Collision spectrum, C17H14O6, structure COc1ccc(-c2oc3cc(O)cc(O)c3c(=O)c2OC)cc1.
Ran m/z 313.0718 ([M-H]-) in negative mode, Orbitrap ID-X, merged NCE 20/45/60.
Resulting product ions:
313.0719 = 100 <C17H13O6->; 298.0480 = 30 <C16H10O6->; 283.0237 = 83 <C15H7O6->; 269.0445 = 4 <C15H9O5->; 255.0289 = 72 <C14H7O5->; 241.0498 = 2 <C14H9O4->; 227.0342 = 4; 211.0392 = 7; 183.0444 = 4
